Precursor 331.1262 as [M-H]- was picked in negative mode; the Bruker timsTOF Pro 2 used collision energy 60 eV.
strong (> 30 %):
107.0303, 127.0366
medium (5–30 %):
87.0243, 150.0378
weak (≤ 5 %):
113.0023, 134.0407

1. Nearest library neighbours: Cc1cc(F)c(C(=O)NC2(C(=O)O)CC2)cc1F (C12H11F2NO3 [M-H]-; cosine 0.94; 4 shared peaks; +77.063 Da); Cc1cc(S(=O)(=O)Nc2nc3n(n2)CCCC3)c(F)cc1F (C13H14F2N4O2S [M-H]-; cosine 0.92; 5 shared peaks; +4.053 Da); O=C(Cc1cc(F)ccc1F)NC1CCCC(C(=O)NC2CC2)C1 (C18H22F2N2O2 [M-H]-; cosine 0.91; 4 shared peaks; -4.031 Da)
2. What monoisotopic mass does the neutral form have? 332.1336
3. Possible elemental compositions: C18H18F2N2O2 (-0.5 ppm), C12H26ClFN2O3S (-0.6 ppm), C12H23ClF2N2O4 (+6.1 ppm), C8H22ClFN8OS (+7.5 ppm); 62 CHNOPSFCl formulas within 10 ppm
4. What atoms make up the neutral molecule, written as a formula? C18H18F2N2O2
5. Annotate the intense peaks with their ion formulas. 134.0407 C8H5FN-, 127.0366 C7H5F2-, 107.0303 C7H4F-, 87.0243 C7H3-
6. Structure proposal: Cc1cccc(C(=O)NCCNC(=O)Cc2cc(F)ccc2F)c1
7. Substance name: 2-(2,5-difluorophenyl)-N-{2-[(3-methylphenyl)formamido]ethyl}acetamide
